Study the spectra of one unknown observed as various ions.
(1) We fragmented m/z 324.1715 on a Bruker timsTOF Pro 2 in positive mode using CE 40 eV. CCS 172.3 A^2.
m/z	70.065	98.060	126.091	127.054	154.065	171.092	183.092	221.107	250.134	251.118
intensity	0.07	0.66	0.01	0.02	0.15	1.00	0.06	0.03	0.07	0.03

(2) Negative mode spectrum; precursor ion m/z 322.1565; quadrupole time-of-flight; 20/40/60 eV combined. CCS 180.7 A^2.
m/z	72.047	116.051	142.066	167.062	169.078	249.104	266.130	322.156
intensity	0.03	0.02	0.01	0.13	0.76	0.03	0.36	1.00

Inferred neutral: 323.1642 from 324.1715 as [M+H]+, 323.1638 from 322.1565 as [M-H]-
{"formula": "C19H21N3O2", "fragments": "from the [M+H]+ precursor, 250.134 C16H16N3+, 171.092 C11H11N2+, 154.065 C11H8N+, 98.060 C5H8NO+, 70.065 C4H8N+", "smiles": "CCC(=O)N1CCC(C(=O)Nc2ncccc2-c2ccccc2)C1"}
